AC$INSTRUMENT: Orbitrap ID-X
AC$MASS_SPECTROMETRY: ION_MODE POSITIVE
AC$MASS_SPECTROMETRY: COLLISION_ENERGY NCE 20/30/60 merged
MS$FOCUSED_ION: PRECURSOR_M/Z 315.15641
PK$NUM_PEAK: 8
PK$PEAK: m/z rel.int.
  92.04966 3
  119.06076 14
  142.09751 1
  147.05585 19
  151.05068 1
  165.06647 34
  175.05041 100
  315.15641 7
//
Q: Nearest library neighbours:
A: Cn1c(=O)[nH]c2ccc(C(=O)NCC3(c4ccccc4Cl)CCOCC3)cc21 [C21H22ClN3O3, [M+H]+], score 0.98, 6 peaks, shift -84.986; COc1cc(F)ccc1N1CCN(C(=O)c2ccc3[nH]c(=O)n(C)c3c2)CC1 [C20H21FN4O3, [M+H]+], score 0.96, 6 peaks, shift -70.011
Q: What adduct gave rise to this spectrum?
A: [M+H]+
Q: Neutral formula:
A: C15H18N6O2
Q: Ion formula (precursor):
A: C15H19N6O2+
Q: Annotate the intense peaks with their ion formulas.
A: 175.05041 C9H7N2O2+, 147.05585 C8H7N2O+, 119.06076 C7H7N2+
Q: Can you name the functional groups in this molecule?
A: amide, benzene ring, imidazole
Q: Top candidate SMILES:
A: CC(C)c1n[nH]c(CNC(=O)c2ccc3[nH]c(=O)n(C)c3c2)n1
